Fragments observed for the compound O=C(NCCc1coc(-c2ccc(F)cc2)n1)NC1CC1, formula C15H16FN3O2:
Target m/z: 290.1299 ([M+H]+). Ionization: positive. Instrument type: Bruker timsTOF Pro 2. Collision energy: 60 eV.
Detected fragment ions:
123.0255; I=100
122.0410; I=75
95.0301; I=52 = C6H4F+
115.0551; I=32
109.0459; I=19 = C7H6F+
133.0455; I=19
135.0590; I=16
162.0723; I=7 = C10H9FN+
161.0642; I=6 = C10H8FN+
121.0458; I=5
75.0248; I=5
146.0408; I=4 = C9H5FN+
101.0396; I=3
74.0163; I=3
Collision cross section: 166.2
